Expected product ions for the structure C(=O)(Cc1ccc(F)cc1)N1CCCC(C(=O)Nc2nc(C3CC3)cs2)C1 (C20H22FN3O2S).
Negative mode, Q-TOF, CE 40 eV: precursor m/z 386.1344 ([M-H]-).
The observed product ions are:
138.026; 2 C6H6N2S-,
139.034; 18 C6H7N2S-,
152.083; 14,
207.096; 7 C11H15N2S-,
250.102; 100 C12H16N3OS-
CCS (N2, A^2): 193.2
